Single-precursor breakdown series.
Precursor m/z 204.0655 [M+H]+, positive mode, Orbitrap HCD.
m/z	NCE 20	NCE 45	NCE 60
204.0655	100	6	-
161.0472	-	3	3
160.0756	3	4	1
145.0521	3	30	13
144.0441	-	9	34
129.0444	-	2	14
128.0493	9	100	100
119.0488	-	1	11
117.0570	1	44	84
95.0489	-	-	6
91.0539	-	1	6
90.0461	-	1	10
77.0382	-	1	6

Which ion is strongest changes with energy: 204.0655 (C11H10NO3+) at the low end, 128.0493 (C9H6N+) at the high end.
1. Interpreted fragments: 145.0521 C9H7NO+, 144.0441 C9H6NO+, 128.0493 C9H6N+, 117.0570 C8H7N+
2. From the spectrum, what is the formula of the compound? C11H9NO3
3. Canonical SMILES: c12ccccc1c(C(=O)O)c(OC)cn2
